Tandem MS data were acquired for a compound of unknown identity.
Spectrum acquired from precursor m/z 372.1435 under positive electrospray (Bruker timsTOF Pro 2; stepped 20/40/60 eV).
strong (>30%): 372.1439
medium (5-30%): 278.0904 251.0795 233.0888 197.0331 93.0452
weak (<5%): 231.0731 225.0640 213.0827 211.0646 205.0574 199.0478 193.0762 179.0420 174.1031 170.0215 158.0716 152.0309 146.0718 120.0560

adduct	[M+H]+
precursor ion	C19H17F3N5+
fragments	251.0795 C13H10F3N2+, 233.0888 C13H11F2N2+, 197.0331 C9H4F3N2+
formula	C19H16F3N5
smiles	N#Cc1cc(N2CCC(c3nnc4ccccn34)CC2)ccc1C(F)(F)F
